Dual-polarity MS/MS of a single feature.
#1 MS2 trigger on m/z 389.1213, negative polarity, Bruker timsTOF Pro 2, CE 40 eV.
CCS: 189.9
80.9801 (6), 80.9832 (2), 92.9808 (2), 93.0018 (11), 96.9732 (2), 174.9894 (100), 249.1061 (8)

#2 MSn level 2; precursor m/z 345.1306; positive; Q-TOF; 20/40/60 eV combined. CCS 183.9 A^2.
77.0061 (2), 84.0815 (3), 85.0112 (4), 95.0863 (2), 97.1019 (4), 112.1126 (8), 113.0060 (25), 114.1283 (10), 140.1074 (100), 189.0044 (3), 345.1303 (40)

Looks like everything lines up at 344.1231 from 389.1213 as [M+HCOO]-; 344.1233 from 345.1306 as [M+H]+ neutral.
Formula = C15H24N2O3S2
Fragments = from the [M+HCOO]- precursor, 249.1061 C13H17N2OS-, 174.9894 C6H7O2S2-, 93.0018 C2H5O2S-, 80.9801 C4HS-
Smiles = CCS(=O)(=O)c1ccc(CNC(=O)N2CCCCCC2C)s1
